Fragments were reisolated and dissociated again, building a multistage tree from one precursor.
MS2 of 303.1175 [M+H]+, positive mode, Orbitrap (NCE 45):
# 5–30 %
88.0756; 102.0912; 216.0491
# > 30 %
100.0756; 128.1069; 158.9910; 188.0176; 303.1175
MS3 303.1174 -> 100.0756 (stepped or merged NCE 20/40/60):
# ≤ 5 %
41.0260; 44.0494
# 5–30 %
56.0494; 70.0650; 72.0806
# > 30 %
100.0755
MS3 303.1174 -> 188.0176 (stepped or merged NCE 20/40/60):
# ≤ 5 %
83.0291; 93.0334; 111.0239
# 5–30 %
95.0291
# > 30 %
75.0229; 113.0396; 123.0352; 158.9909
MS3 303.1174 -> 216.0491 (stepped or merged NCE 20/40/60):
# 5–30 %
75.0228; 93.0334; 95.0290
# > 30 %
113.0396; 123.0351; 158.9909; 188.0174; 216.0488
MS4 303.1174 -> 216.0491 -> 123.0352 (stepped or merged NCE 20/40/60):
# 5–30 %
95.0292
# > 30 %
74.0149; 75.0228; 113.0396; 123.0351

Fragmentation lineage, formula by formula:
C13H20FN2O3S+ -(C8H10FNO2S)-> C5H10NO+
C13H20FN2O3S+ -(C6H13NO)-> C7H7FNO2S+
C13H20FN2O3S+ -(C4H9NO)-> C9H11FNO2S+ -(C6H2F)-> C3H9NO2S+
1. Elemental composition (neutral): C13H19FN2O3S
2. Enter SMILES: O=S(=O)(NCCCN1CCOCC1)c1ccccc1F
